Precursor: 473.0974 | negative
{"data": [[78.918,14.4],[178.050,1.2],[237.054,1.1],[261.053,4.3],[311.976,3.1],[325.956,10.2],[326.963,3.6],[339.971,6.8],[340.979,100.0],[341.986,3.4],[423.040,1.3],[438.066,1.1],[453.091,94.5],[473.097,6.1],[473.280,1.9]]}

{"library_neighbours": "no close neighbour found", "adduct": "[M-H]-", "formula": "C22H24BrFN4O2", "neutral_losses": "FH (hydrogen fluoride) to 453.091", "diagnostic_ions": "78.918 = bromide", "rdbe": "12", "smiles": "COc1cc2c(Nc3ccc(Br)cc3F)ncnc2cc1OCC1CCN(C)CC1", "name": "Vandetanib", "instrument": "Orbitrap ID-X", "collision_energy": "NCE 30%"}
